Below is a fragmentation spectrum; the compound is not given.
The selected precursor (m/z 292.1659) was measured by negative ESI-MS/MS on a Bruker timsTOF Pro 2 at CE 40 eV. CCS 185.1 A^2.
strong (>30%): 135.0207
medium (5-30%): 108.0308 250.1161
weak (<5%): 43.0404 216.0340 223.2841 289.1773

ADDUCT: [M-H]-
NEUTRAL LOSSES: C3H6 (propene) to 250.1161
FORMULA: C15H23N3O3
SMILES: CCCOc1cncc(NC(=O)C(N)C2CCOCC2)c1
NAME: 2-amino-2-(oxan-4-yl)-N-(5-propoxypyridin-3-yl)acetamide
